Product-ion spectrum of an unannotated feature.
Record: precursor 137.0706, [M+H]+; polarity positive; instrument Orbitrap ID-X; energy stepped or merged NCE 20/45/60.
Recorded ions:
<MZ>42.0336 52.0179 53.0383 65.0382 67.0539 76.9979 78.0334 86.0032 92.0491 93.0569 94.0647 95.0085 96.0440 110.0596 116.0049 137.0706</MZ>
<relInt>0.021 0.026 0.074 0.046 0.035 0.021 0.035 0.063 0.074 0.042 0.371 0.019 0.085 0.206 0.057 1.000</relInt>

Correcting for [M+H]+, the parent compound comes out at 137.0706 - 1.0073 = 136.0633 Da.
Restricting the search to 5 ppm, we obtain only C7H8N2O (deviation -2.5 ppm, RDBE 5).
Can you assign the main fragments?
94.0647 C6H8N+, loss of isocyanic acid (CHNO)
93.0569 C6H7N+, loss of CH2NO
92.0491 C6H6N+, loss of formamide (or NH3 + CO) (CH3NO)
86.0032 C6N+, loss of CH9NO
78.0334 C5H4N+, loss of C2H5NO
Substructures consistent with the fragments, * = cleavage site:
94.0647 *c1ccc(C)nc1
93.0569 *c1ccc(C)nc1
92.0491 *c1ccc(C)nc1
78.0334 *c1ccc(*)nc1
The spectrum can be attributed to 6-Methylnicotinamide, C7H8N2O, Cc1ccc(C(N)=O)cn1.
